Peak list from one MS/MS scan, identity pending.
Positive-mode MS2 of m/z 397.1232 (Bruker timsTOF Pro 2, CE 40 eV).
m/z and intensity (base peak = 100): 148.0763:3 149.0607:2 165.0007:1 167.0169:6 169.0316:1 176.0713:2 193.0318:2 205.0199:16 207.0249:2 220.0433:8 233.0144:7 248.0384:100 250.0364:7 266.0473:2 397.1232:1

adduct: [M+H]+
formula: C21H20N2O4S
groups: amide, phenol, methoxy, benzene ring, thiazole
smiles: COc1cccc(-c2nc(C(=O)N3CCc4ccc(O)cc4C3)cs2)c1OC
